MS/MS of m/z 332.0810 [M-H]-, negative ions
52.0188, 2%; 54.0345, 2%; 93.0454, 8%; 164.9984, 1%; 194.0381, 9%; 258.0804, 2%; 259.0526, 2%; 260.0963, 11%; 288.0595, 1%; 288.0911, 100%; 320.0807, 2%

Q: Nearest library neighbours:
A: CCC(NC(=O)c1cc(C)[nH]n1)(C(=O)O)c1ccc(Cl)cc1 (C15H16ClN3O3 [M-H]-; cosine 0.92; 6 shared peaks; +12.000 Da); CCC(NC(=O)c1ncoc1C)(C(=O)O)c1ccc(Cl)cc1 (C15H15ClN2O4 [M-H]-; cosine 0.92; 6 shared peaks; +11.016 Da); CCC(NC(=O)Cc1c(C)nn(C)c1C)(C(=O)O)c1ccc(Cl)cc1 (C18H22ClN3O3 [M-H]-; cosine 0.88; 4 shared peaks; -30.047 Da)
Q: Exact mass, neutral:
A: 333.0880
Q: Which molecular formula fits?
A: C16H16ClN3O3
Q: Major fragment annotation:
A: 288.0911 C15H15ClN3O-, 260.0963 C14H15ClN3-, 194.0381 C10H9ClNO-
Q: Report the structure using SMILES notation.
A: CCC(NC(=O)c1ccnc(C)n1)(C(=O)O)c1ccc(Cl)cc1
Q: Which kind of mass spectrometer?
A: Orbitrap ID-X
Q: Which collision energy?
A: NCE 15/20/60 merged
